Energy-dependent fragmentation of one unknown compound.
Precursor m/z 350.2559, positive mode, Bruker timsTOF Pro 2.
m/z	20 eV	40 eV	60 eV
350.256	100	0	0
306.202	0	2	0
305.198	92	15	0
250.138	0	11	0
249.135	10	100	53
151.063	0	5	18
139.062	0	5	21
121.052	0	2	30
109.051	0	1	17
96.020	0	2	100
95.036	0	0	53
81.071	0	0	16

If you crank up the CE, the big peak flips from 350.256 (C18H32N5O2+) to 96.020 (C3H2N3O+).
Which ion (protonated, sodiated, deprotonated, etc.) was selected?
[M+H]+
Formula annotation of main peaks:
305.198 C16H25N4O2+; 249.135 C12H17N4O2+; 151.063 C6H7N4O+; 121.052 C5H5N4+; 96.020 C3H2N3O+; 95.036 C3H3N4+; 81.071 C6H9+
What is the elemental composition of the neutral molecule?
C18H31N5O2
Structure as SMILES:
CN(C)CC1COC2(CCCC2)CN1C(=O)c1ncn(C(C)(C)C)n1
